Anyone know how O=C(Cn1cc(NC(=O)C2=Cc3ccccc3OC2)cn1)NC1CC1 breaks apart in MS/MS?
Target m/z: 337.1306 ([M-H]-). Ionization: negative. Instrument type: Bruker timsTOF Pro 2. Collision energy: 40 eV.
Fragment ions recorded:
(103.055, 7)
(107.013, 3)
(130.043, 6)
(131.051, 100)
(209.073, 4)
CCS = 188.4
